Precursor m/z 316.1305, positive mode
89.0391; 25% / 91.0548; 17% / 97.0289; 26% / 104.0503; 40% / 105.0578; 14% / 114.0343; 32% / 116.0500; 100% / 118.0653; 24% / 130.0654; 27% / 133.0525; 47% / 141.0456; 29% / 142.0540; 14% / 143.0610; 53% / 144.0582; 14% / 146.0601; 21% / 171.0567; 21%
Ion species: [M+H]+. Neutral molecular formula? C16H17N3O4. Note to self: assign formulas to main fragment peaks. 146.0601 C9H8NO+, 133.0525 C8H7NO+, 130.0654 C9H8N+, 118.0653 C8H8N+, 116.0500 C8H6N+, 114.0343 C8H4N+, 105.0578 C7H7N+, 104.0503 C7H6N+. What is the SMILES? COC1(c2nnc(COc3ccc4[nH]ccc4c3)o2)CCOC1. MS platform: Bruker timsTOF Pro 2. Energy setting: 60 eV.
